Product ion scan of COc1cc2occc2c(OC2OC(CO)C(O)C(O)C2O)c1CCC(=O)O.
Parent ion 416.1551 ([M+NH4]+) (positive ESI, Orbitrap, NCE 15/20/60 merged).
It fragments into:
85.0281 3 C4H5O2+
121.0647 10 C8H9O+
131.0491 3 C9H7O+
159.0441 6 C10H7O2+
162.0313 4 C9H6O3+
177.0549 92 C10H9O3+
187.0392 8 C11H7O3+
191.0706 6 C11H11O3+
219.0656 100 C12H11O4+
237.0762 51 C12H13O5+
